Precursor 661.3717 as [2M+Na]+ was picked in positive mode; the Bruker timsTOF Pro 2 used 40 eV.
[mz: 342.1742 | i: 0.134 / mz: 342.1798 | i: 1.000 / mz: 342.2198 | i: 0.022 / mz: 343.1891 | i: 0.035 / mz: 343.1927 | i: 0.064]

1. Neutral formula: C17H25N3O3
2. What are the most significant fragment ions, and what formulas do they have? 342.1798 C17H25N3NaO3+
3. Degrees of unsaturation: 7
